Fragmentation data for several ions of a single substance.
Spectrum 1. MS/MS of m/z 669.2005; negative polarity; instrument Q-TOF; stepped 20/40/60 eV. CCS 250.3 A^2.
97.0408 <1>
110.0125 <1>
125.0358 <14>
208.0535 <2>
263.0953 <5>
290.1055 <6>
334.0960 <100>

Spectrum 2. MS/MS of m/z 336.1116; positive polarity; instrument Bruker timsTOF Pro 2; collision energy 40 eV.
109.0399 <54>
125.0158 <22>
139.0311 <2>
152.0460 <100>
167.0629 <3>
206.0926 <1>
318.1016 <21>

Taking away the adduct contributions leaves 335.1039 from 669.2005 as [2M-H]-; 335.1043 from 336.1116 as [M+H]+.
Q: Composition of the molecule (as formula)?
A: C16H18ClN3O3
Q: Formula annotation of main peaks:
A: from the [2M-H]- precursor, 334.0960 C16H17ClN3O3-, 125.0358 C5H5N2O2-
Q: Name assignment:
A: 5-{[1-(4-chlorophenyl)-2-methylpropyl]carbamoyl}-1-methyl-1H-pyrazole-3-carboxylic acid
Q: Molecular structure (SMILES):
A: CC(C)C(NC(=O)c1cc(C(=O)O)nn1C)c1ccc(Cl)cc1
